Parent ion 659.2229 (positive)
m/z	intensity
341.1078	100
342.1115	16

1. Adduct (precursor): [2M+Na]+
2. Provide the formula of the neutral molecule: C17H16F2N2O2
3. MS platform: Bruker timsTOF Pro 2
4. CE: 40 eV
5. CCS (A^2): 242.4
